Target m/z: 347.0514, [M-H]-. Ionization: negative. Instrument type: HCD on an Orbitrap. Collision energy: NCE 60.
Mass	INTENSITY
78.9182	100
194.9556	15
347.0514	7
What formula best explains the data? C15H17BrN4O
Any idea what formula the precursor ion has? C15H16BrN4O-
Class-specific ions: 78.9182 = bromide
Total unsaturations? 9
What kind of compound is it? Benzenoids > Benzene and substituted derivatives > Benzoic acids and derivatives
Structure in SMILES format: O=C(NC1CN2CCC1CC2)c1cc(Br)cc2[nH]cnc12
